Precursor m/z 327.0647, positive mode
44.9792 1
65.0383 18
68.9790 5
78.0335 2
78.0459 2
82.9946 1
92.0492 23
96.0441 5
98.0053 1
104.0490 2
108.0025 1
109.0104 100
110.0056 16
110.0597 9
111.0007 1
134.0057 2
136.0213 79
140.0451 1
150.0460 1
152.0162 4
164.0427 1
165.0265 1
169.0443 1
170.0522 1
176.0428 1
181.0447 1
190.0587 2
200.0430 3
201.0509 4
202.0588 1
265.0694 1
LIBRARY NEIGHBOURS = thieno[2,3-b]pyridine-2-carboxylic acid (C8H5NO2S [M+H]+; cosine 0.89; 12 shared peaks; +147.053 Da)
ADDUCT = [M+H]+
FORMULA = C12H9F3N6S
FRAGMENTS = 96.0441 C3H4N4+
GROUPS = thiophene, pyrimidine, trifluoromethyl
SMILES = FC(F)(F)c1ccnc(NCc2cn(-c3cccs3)nn2)n1
INSTRUMENT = Orbitrap ID-X
COLLISION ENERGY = NCE 60%
